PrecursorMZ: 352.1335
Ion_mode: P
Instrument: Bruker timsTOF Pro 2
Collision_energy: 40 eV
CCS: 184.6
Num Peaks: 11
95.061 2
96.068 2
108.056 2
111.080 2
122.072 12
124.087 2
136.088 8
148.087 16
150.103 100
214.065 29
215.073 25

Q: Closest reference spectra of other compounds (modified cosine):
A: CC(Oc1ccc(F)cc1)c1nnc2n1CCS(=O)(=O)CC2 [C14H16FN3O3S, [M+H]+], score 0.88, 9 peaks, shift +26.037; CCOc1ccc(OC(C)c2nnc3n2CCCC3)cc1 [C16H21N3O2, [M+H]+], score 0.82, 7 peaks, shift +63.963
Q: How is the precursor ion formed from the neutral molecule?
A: [M+H]+
Q: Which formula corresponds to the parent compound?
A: C16H21N3O4S
Q: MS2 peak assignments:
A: 150.103 C8H12N3+, 148.087 C8H10N3+, 136.088 C7H10N3+, 122.072 C6H8N3+
Q: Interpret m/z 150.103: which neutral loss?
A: C8H10O4S
Q: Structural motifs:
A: sulfone; benzene ring
Q: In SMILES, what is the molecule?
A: S1(=O)(=O)CCc2nnc(C(C)Oc3ccc(OCC)cc3)n2CC1
